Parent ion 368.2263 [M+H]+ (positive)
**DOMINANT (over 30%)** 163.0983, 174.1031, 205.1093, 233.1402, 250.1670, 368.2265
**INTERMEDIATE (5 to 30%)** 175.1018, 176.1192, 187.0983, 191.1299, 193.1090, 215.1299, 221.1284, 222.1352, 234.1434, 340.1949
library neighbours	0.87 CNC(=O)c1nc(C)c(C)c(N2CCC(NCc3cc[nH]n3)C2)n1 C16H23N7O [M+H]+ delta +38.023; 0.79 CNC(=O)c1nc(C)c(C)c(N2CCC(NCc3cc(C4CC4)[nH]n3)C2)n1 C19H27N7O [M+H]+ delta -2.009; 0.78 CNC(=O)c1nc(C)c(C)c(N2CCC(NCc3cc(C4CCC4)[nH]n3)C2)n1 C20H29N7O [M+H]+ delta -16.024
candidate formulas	C18H27F2N5O (+1.8 ppm), C20H33NO3S (+2.5 ppm), C16H33NO8 (-4.3 ppm), C17H35ClFN3S (-9.3 ppm); 30 CHNOPSFCl formulas within 10 ppm
formula	C18H27F2N5O
precursor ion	C18H28F2N5O+
fragments	233.1402 C12H17N4O+, 205.1093 C10H13N4O+, 163.0983 C8H11N4+
groups	amide; secondary amine; pyrrolidine; pyrimidine
name	4-[(3R)-3-{[1-(3,3-difluorocyclobutyl)ethyl]amino}pyrrolidin-1-yl]-N,5,6-trimethylpyrimidine-2-carboxamide
smiles	CNC(=O)c1nc(C)c(C)c(N2CCC(NC(C)C3CC(F)(F)C3)C2)n1
instrument	Bruker timsTOF Pro 2
collision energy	40 eV
ccs	185.9
